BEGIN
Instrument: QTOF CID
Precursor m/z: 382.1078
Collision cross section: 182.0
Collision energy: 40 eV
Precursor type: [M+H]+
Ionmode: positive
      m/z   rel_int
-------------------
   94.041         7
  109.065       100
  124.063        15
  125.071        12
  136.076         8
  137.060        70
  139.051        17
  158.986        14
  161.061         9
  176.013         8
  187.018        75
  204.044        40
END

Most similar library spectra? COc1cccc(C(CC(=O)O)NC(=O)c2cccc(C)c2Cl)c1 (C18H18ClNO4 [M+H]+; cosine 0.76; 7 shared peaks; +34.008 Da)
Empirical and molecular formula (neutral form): C16H19N3O6S
Functional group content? carboxylic acid, methoxy, sulfonamide, benzene ring, pyrazole
Any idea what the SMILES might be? COc1cccc(C(CC(=O)O)NS(=O)(=O)c2cnn3c2OCCC3)c1
